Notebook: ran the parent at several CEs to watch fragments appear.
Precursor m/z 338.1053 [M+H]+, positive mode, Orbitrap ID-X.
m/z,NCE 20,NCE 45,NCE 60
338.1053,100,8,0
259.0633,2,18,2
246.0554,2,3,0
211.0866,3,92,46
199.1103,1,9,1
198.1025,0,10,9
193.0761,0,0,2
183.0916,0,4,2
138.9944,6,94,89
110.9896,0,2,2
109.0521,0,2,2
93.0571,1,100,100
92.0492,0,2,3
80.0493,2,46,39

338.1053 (C19H17ClN3O+) is most intense at low collision energy but is overtaken by 93.0571 (C6H7N+) at high collision energy.
{"formula": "C19H16ClN3O", "name": "2-chloro-N-{3-[(4-pyridinylmethyl)amino]phenyl}benzamide", "smiles": "O=C(Nc1cccc(NCc2ccncc2)c1)c1ccccc1Cl"}
